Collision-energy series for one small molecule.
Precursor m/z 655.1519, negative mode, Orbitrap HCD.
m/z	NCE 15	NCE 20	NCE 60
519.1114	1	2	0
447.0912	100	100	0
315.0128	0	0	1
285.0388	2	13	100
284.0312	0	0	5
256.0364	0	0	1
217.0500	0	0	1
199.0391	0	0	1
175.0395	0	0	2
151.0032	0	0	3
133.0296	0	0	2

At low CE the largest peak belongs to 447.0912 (C21H19O11-); by high CE, 285.0388 (C15H9O6-) is largest.
1. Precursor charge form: [M+HCOO]-
2. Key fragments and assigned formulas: 447.0912 C21H19O11-; 285.0388 C15H9O6-
3. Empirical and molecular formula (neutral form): C27H30O16
4. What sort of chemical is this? Flavonoid glycosides
5. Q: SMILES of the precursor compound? O=c1cc(-c2ccc(OC3OC(CO)C(O)C(O)C3O)c(OC3OC(CO)C(O)C(O)C3O)c2)oc2cc(O)cc(O)c12
6. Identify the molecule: Luteolin 3',4'-di-O-beta-D-glucopyranoside
